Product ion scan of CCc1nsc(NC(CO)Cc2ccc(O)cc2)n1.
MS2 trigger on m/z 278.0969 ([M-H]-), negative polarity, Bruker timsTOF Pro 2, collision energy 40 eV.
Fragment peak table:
83.025 (12), 86.008 (43), 107.051 (15, C7H7O-), 107.055 (3), 117.035 (3, C8H5O-), 119.051 (2, C8H7O-), 128.030 (100, C4H6N3S-), 130.042 (43), 131.051 (99, C9H7O-), 149.060 (31, C9H9O2-), 149.067 (4), 191.081 (3)
